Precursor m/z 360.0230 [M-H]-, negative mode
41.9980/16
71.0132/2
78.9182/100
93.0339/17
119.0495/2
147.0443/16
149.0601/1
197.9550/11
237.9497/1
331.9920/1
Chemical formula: C17H16BrNO3. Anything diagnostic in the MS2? 78.9182 = bromide; 41.9980 = cyanate. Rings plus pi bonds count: 10. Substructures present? amide, alcohol, benzene ring, aryl bromide. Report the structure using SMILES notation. O=C(NCC1(O)CCOc2ccccc21)c1cccc(Br)c1. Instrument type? Orbitrap ID-X. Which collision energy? NCE 60.
